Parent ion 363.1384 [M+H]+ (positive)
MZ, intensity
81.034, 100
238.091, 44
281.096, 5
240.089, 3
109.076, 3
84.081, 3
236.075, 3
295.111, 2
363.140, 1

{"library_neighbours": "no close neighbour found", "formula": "C18H22N2O4S", "fragments": "281.096 C13H17N2O3S+, 238.091 C12H16NO2S+, 81.034 C5H5O+", "diagnostic_ions": "84.081 = tetrahydropyridinium (piperidine type)", "smiles": "Cc1ccc(S(=O)(=O)N2CCCCC2C(=O)NCc2ccco2)cc1", "instrument": "Bruker timsTOF Pro 2", "collision_energy": "20 eV", "ccs": "183.2"}
